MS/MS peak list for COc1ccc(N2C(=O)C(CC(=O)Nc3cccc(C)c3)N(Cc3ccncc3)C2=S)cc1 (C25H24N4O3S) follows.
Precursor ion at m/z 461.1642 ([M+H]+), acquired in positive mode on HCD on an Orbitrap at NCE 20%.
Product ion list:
30-100% at m/z 461.1648 [C25H25N4O3S+] 312.0802 [C16H14N3O2S+].
0-5% at m/z 94.0646 [C6H8N+] 235.0534 [C11H11N2O2S+] 354.0912 [C18H16N3O3S+].
